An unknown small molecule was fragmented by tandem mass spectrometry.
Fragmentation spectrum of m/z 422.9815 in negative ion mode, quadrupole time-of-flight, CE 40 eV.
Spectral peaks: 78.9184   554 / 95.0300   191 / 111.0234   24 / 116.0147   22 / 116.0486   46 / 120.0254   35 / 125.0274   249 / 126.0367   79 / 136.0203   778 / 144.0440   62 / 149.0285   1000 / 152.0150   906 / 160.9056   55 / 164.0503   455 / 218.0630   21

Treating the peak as [M-H]- leaves a neutral of 422.9815 + 1.0073 = 423.9888 Da.
Allowing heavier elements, C17H14BrFN2O3S fits at -1.1 ppm (RDBE 11).
Explaining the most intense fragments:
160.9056 C4H2BrS-, loss of C13H11FN2O3
152.0150 C7H3FNO2-, loss of C10H10BrNOS
144.0440 C9H6NO-, loss of C8H7BrFNO2S
136.0203 C7H3FNO-, loss of C10H10BrNO2S
126.0367 C6H5FNO-, loss of C11H8BrNO2S
95.0300 C6H4F-, loss of C11H9BrN2O3S
78.9184 Br-, loss of C17H13FN2O3S; bromide
Fragment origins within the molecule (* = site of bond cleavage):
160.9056 *c1ccc(Br)s1
152.0150 *Oc1cc(F)ccc1NC(*)=O
144.0440 *Nc1ccc(*)cc1OCC#C
136.0203 *C(=O)Nc1ccc(F)cc1*
Conclusion: 2-[(5-bromothiophen-2-yl)formamido]-N-[4-fluoro-2-(prop-2-yn-1-yloxy)phenyl]propanamide, C17H14BrFN2O3S, C#CCOc1cc(F)ccc1NC(=O)C(C)NC(=O)c1ccc(Br)s1.
